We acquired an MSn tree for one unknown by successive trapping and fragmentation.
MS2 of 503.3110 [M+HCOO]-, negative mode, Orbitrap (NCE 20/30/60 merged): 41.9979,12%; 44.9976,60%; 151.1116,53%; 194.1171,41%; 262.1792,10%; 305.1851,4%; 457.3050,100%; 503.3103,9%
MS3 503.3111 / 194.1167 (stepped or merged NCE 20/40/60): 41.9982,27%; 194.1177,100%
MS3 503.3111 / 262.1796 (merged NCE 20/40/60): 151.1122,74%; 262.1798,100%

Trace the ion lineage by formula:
C28H43N2O6-, minus C12H19NO4 gives C16H24NO2-
1. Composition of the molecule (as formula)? C27H42N2O4
2. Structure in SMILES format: CC12CCC(C(=O)NCCCCCNC(=O)C34CCC(C)(C(=O)C3)C4(C)C)(CC1=O)C2(C)C
